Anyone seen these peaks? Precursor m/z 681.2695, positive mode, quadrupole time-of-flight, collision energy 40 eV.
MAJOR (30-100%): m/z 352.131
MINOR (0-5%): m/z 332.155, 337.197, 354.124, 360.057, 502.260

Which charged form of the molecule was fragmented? [2M+Na]+. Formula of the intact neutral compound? C14H23N3O4S. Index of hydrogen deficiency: 5.
